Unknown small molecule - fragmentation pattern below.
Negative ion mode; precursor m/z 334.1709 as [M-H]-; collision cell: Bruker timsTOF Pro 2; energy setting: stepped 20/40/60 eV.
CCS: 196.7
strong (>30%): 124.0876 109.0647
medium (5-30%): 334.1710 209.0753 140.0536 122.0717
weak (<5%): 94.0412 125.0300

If [M-H]- is correct, the neutral compound is 334.1709 + 1.0073 = 335.1782 Da.
Candidate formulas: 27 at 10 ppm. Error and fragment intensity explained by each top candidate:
C16H25N5OS +0.6 ppm, 100%
C13H23F2N5O3 +3.8 ppm, 100%
C12H25N5O6 -6.9 ppm, 100%
Tie-break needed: C16H25N5OS = C12H25N5O6 on fragment coverage. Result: C16H25N5OS (+0.6 ppm, RDBE 7).
Explaining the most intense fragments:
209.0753 C10H13N2OS-, loss of C6H11N3
140.0536 C7H10NS-, loss of C9H14N4O
124.0876 C6H10N3-, loss of C10H14N2OS
122.0717 C6H8N3-, loss of C10H16N2OS
For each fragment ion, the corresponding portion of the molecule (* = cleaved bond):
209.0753 *C(=O)NC(C)c1nc(C(C)(C)C)cs1
140.0536 *c1nc(C(C)(C)C)cs1
124.0876 *Nc1cc(CC)nn1C
122.0717 *Nc1cc(CC)nn1C
Record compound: 1-[1-(4-tert-butyl-1,3-thiazol-2-yl)ethyl]-3-(3-ethyl-1-methyl-1H-pyrazol-5-yl)urea [C16H25N5OS] CCc1cc(NC(=O)NC(C)c2nc(C(C)(C)C)cs2)n(C)n1
